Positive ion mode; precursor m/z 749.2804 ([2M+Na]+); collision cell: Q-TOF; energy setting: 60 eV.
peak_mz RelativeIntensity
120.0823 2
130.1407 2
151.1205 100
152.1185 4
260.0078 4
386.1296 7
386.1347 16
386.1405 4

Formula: C17H22ClN5O2. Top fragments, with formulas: 152.1185 C8H14N3+; 151.1205 C7H16N2Na+. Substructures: tertiary amine; urea; benzene ring; aryl chloride. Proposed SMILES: CCN1CCCN(C(=O)NCc2nc(-c3cccc(Cl)c3)no2)CC1.
